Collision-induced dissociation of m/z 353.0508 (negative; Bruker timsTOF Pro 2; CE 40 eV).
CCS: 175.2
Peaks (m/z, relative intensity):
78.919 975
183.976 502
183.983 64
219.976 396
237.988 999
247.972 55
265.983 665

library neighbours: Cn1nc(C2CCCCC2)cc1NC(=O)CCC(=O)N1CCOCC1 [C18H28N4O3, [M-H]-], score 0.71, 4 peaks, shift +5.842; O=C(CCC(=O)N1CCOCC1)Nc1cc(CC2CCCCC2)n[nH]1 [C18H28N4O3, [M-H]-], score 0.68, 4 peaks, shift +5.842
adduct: [M-H]-
formula: C15H19BrN2O3
precursor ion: C15H18BrN2O3-
fragments: 265.983 C11H9BrNO2-; 237.988 C10H9BrNO-; 78.919 Br-
neutral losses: C4H9NO (morpholine) to 265.983
diagnostic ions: 78.919 = bromide
groups: amide, benzene ring, morpholine, aryl bromide
smiles: Cc1cc(Br)ccc1NC(=O)CCC(=O)N1CCOCC1
